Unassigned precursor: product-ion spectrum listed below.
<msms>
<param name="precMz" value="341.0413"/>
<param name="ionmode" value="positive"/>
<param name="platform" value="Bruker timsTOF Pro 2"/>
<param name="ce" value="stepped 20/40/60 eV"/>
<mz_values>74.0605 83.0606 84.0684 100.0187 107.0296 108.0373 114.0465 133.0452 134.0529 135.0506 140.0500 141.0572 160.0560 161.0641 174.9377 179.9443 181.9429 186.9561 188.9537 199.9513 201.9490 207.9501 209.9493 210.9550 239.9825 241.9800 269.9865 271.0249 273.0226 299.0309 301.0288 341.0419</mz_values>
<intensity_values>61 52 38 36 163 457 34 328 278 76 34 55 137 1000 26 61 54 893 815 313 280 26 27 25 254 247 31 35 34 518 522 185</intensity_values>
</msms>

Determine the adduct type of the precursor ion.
[M+H]+
Monoisotopic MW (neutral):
340.0335
Write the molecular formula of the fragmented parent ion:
C13H15BrFN4O+
Dominant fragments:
299.0309 C11H13BrFN4+; 186.9561 C7H5BrF+; 108.0373 C7H5F+; 107.0296 C7H4F+; 74.0605 C3H8NO+
Suggest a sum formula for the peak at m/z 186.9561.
C7H5BrF+
Mass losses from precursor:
C2H2O (ketene) to 299.0309
Give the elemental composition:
C13H14BrFN4O
Double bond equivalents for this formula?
8
Substructures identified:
amide, benzene ring, aryl fluoride, aryl bromide
Proposed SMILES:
c1c(CN(C)C(C)=O)nnn1Cc1cc(Br)ccc1F
